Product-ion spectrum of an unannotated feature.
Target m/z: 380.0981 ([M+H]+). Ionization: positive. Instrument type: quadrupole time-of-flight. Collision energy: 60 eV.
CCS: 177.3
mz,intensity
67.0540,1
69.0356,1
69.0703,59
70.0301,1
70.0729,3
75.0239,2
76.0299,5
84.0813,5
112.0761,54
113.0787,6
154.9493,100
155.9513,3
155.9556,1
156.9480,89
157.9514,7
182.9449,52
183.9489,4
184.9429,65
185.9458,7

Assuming [M+H]+, what neutral mass results? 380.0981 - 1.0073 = 379.0908 Da.
Elemental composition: C17H22BrN3O2, +3.4 ppm, RDBE 8.
Candidate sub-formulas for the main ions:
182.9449 C7H4BrO+, loss of C10H19N3O
154.9493 C6H4Br+, loss of C11H19N3O2
112.0761 C6H10NO+, loss of C11H13BrN2O
84.0813 C5H10N+, loss of C12H13BrN2O2; tetrahydropyridinium (piperidine type)
69.0703 C5H9+, loss of C12H14BrN3O2
Give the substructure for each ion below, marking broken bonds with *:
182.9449 *C(=O)c1cccc(Br)c1
154.9493 *c1cccc(Br)c1
112.0761 *C(=O)N1CCCCC1
84.0813 *N1CCCCC1
These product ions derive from O=C(c1cccc(Br)c1)N1CCN(C(=O)N2CCCCC2)CC1, molecular formula C17H22BrN3O2.
